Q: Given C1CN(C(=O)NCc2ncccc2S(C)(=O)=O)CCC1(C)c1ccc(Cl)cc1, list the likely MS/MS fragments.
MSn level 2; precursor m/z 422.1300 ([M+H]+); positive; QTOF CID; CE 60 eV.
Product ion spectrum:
**dominant, > 30 %** 170.027
**intermediate, 5–30 %** 80.050, 108.045, 115.055, 116.062, 125.016, 151.031, 194.073, 210.105, 213.033
**minor, ≤ 5 %** 137.016, 165.047
